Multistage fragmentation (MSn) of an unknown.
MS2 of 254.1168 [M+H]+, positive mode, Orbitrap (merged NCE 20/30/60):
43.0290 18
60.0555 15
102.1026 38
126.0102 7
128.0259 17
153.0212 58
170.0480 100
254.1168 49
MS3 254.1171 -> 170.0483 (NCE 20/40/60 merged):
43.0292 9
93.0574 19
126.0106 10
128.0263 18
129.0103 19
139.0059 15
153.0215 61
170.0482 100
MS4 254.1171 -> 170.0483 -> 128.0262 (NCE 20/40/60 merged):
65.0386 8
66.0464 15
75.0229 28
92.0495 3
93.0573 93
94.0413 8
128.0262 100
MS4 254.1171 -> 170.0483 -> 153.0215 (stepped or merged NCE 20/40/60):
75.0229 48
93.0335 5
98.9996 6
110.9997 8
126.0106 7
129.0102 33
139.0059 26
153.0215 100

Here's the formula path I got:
C11H17ClN5+ -(C4H8N2)-> C7H9ClN3+ -(CH2N2)-> C6H7ClN+
C11H17ClN5+ -(C4H8N2)-> C7H9ClN3+ -(H3N)-> C7H6ClN2+
Question: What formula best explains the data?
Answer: C11H16ClN5
Question: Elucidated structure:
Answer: CC(C)N=C(N)N=C(N)Nc1ccc(Cl)cc1
Question: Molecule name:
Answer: chlorguanide
